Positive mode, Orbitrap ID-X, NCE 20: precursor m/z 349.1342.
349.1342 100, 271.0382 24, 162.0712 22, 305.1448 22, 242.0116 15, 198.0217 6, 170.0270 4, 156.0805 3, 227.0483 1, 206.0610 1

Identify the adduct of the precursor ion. [M+H]+
Neutral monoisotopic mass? 348.1274
Formula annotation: C21H17FN2O2
Loss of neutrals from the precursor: CO2 (carbon dioxide) to 305.1448
What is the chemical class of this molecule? Indolyl carboxylic acids and derivatives
Propose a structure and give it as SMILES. OC(=O)Cn1c(C)c(Cc2ccc3ccccc3n2)c2cc(F)ccc21
